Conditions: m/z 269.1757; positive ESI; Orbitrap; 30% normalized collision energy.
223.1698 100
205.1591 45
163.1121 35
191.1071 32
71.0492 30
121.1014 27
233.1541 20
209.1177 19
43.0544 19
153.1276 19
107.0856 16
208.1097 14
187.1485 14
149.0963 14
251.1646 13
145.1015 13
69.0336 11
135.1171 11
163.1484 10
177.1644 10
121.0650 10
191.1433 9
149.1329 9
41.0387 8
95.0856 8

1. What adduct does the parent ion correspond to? [M+H]+
2. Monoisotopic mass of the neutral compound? 268.1675
3. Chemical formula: C15H24O4
4. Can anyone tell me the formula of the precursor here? C15H25O4+
5. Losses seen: CH2O2 (formic acid (or H2O + CO)) to 223.1698
6. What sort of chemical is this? Monoterpenoids
7. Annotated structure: O=C(O)CC(C)C1(C(=O)C(C)C)CCC(C)C(=O)C1
8. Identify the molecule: Acoric acid
9. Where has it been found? Solanum lycopersicum
